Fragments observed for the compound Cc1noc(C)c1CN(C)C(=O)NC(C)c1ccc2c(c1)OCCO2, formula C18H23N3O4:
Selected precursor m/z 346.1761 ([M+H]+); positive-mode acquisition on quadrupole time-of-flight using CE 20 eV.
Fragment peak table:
Tall [>30%] at m/z 163.076.
Medium [5-30%] at m/z 110.061	210.125.
CCS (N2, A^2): 180.9
